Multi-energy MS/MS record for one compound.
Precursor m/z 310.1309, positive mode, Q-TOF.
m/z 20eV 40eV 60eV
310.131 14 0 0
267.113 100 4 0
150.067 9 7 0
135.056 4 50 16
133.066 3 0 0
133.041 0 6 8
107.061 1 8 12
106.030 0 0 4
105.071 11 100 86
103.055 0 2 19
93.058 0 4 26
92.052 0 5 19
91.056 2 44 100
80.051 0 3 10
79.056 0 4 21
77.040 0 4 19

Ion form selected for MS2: [M+H]+
Formula: C16H15N5O2
Inferred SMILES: O=C(CCc1ccccc1)Nc1ccc(-n2nn[nH]c2=O)cc1
